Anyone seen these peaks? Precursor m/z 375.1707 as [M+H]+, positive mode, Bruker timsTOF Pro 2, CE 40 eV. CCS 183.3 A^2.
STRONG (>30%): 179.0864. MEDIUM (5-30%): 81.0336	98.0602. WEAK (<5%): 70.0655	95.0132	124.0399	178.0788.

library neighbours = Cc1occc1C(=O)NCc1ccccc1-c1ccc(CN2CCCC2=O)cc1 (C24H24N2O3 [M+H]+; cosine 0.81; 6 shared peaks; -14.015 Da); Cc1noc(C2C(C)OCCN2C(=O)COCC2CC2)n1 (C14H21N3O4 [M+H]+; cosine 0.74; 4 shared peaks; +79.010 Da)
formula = C23H22N2O3
smiles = O=C(NCc1ccccc1-c1ccc(CN2CCCC2=O)cc1)c1ccoc1
